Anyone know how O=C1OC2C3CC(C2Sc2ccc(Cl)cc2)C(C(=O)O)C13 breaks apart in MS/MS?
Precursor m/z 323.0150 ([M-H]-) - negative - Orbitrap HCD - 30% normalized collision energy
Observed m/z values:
30-100% | 71.013 / 115.003 / 142.972
5-30% | 279.024
0-5% | 323.014
